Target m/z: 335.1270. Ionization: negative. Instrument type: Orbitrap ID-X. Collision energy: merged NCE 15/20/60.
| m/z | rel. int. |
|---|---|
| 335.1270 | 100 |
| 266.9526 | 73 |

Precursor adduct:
[M+Cl]-
Candidate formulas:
C9H17FN10O (+1.7 ppm), C16H28OS2 (-1.9 ppm), C16H20N4O2 (-3.4 ppm), C9H25N4O5P (+4.5 ppm); 15 CHNOPSFCl formulas within 5 ppm
Neutral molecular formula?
C16H20N4O2
